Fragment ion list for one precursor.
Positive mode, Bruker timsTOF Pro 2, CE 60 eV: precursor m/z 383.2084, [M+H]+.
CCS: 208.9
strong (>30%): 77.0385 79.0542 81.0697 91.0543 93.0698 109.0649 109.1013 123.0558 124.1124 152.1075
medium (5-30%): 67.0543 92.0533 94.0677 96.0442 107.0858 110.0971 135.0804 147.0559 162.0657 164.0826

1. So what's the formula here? C21H26N4O3
2. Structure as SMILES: O=C(CC1CC2CCC(C1)N2)Nc1ccc(OCc2noc(C3CC3)n2)cc1
